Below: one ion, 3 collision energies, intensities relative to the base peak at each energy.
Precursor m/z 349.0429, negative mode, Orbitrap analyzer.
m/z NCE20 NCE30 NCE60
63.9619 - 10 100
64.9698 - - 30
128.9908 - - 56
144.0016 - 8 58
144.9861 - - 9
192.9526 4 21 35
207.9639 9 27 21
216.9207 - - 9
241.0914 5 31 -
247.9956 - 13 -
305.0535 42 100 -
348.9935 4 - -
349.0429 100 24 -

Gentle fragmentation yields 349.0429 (C13H15ClFN2O4S-) as the main ion, while stronger fragmentation makes 63.9619 (O2S-) the main ion.
- Which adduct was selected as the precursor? [M-H]-
- Annotate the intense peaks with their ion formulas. 305.0535 C12H15ClFN2O2S-; 247.9956 C9H8ClFNO2S-; 207.9639 C6H4ClFNO2S-; 192.9526 C6H3ClFO2S-; 128.9908 C6H3ClF-; 64.9698 HO2S-; 63.9619 O2S-
- Anyone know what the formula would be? C13H16ClFN2O4S
- Canonical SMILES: O=C(O)CN1CCC(NS(=O)(=O)c2cc(F)cc(Cl)c2)CC1
